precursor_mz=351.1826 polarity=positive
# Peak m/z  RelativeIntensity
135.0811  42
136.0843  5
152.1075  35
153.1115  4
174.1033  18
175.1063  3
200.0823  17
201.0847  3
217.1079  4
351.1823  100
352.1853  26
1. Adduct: [M+H]+
2. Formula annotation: C20H22N4O2
3. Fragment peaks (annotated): 217.1079 C11H13N4O+, 200.0823 C11H10N3O+, 174.1033 C10H12N3+, 152.1075 C9H14NO+, 135.0811 C9H11O+
4. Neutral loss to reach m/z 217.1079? C9H10O
5. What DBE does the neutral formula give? 12
6. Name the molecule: 1-[2-(3-methoxyphenyl)ethyl]-3-(1-methyl-4-phenyl-1H-pyrazol-3-yl)urea
7. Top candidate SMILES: COc1cccc(CCNC(=O)Nc2nn(C)cc2-c2ccccc2)c1
8. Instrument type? Bruker timsTOF Pro 2
9. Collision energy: 20 eV
10. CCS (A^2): 181.1
